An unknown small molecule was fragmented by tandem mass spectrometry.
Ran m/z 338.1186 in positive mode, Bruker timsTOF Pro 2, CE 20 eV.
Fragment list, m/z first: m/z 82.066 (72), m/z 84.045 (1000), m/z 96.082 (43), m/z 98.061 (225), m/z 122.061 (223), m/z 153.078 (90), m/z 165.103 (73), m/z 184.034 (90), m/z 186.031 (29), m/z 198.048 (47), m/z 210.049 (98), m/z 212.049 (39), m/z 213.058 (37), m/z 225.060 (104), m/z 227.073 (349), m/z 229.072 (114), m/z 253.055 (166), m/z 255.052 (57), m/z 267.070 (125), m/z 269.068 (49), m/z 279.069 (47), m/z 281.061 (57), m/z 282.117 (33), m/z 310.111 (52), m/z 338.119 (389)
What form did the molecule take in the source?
[M+H]+
What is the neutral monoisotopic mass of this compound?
337.1106
Annotated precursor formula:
C15H18ClFN5O+
Label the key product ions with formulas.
253.055 C12H11ClFN2O+; 225.060 C11H11ClFN2+; 210.049 C11H10ClFN+; 98.061 C5H8NO+; 84.045 C4H6NO+
Can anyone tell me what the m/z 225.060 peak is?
C11H11ClFN2+
Which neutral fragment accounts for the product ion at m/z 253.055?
C3H7N3
Chemical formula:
C15H17ClFN5O
How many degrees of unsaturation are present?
9
Structural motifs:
amide; aniline nitrogen; benzene ring; piperazine; aryl fluoride; aryl chloride
Enter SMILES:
CC1CN(c2ccc(Cl)c(F)c2)CCN1C(=O)c1cn(C)nn1
